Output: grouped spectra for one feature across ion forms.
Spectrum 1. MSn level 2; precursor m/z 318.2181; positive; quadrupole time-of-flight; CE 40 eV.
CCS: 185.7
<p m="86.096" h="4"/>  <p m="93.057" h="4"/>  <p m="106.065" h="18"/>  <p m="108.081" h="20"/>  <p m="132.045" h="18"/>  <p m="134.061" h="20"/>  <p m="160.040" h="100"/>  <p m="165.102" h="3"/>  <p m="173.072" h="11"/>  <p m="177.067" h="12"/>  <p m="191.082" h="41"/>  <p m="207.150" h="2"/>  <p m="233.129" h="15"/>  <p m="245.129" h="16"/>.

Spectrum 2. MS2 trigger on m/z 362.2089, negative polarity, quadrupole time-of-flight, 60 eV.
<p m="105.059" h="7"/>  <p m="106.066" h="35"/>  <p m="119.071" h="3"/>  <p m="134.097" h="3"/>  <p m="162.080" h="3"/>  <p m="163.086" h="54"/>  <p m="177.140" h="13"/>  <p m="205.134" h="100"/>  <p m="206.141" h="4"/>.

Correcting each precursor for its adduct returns 317.2108 from 318.2181 as [M+H]+; 317.2107 from 362.2089 as [M+HCOO]-.
Formula	C18H27N3O2
Fragments	from the [M+H]+ precursor, 191.082 C10H11N2O2+; 160.040 C9H6NO2+; 134.061 C8H8NO+; 108.081 C7H10N+; 106.065 C7H8N+
Smiles	Cc1ccc(NC(=O)NC2CCCC2)cc1C(=O)N(C)C(C)C
